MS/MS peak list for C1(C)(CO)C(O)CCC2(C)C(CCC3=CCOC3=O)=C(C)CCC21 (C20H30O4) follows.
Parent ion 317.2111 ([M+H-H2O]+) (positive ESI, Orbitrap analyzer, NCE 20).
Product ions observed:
111.0807 (1.000) 205.1234 (0.281) 217.1233 (0.346) 259.1705 (0.329) 287.2025 (0.968) 299.2023 (0.395)
